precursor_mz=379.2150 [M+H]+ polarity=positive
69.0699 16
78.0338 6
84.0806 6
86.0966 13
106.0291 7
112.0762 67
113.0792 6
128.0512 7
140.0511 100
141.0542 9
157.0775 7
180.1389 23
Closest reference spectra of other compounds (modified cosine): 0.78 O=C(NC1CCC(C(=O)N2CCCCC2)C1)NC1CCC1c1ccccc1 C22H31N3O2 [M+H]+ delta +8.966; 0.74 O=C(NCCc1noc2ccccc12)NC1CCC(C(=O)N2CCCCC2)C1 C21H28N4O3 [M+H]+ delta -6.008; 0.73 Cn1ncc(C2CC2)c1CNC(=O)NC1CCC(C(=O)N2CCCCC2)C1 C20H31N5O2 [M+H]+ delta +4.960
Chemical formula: C19H27FN4O3
Which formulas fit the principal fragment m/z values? 140.0511 C7H7FNO+; 112.0762 C6H10NO+; 69.0699 C5H9+
Do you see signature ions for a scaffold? 84.0806 = tetrahydropyridinium (piperidine type)
What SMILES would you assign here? COc1ccnc(CNC(=O)NC2CCC(C(=O)N3CCCCC3)C2)c1F
Instrument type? Bruker timsTOF Pro 2
Collision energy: 60 eV
Collision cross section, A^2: 197.7
